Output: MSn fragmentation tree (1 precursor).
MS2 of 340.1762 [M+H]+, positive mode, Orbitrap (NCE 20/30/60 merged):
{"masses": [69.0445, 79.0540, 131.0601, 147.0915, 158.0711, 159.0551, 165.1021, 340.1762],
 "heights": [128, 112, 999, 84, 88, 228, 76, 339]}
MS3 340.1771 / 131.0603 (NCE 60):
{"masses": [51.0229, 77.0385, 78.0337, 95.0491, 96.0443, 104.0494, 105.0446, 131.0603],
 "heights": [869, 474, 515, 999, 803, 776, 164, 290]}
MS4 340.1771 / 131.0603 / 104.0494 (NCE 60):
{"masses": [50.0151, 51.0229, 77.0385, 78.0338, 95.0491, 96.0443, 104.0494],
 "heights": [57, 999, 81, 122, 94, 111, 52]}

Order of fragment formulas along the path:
C18H22N5O2+, minus C10H15N3O2 gives C8H7N2+, minus CHN gives C7H6N+
FORMULA: C18H21N5O2
SMILES: c1[nH]c2cccnc2c1CC(=O)NC1CC(Cn2cccn2)CC1O
